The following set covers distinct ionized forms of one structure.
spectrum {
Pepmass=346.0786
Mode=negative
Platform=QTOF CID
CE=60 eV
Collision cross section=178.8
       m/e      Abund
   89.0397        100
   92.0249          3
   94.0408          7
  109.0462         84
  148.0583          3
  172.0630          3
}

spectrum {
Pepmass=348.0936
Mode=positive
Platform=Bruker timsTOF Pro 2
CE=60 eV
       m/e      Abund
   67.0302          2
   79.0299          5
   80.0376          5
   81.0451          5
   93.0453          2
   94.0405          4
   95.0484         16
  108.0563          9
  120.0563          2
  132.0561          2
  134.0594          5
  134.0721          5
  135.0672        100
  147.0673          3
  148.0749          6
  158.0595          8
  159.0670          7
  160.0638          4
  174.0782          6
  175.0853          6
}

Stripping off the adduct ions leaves 347.0859 from 346.0786 as [M-H]-, 347.0863 from 348.0936 as [M+H]+.
{"formula": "C15H14FN5O2S", "fragments": "from the [M+H]+ precursor, 159.0670 C8H7N4+, 94.0405 C4H4N3+, 81.0451 C4H5N2+", "name": "2-fluoro-6-methyl-N-[3-methyl-1-(pyrimidin-2-yl)-1H-pyrazol-5-yl]benzene-1-sulfonamide", "smiles": "Cc1cc(NS(=O)(=O)c2c(C)cccc2F)n(-c2ncccn2)n1"}
